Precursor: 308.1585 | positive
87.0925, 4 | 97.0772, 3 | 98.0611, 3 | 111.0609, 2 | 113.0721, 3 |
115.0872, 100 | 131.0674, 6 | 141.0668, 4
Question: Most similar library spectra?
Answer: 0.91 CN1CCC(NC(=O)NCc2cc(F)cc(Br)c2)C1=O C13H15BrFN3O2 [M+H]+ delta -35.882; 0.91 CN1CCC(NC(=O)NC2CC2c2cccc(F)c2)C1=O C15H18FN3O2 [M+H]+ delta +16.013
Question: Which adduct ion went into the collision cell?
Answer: [M+H]+
Question: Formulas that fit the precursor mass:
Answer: C13H20F3N3O2 (+1.5 ppm), C10H22ClN7O2 (-3.7 ppm), C13H26ClN3OS (+8.8 ppm), C12H26N3O2PS (+9.4 ppm); 20 CHNOPSFCl formulas within 10 ppm
Question: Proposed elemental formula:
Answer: C13H20F3N3O2
Question: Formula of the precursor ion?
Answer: C13H21F3N3O2+
Question: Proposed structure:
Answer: CN1CCC(NC(=O)NC2CCCC(C(F)(F)F)C2)C1=O
Question: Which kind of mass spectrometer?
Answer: Bruker timsTOF Pro 2
Question: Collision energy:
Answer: 40 eV
Question: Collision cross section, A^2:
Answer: 237.5
